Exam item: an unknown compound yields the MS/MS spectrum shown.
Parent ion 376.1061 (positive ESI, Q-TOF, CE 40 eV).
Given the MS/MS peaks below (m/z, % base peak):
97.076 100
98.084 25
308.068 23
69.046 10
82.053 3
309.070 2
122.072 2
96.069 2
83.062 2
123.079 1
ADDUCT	[M+H]+
FORMULA	C14H16F3N5O2S
SMILES	c1cc(C(F)(F)F)ncc1S(=O)(=O)N1CCN(C)C(c2ncc[nH]2)C1
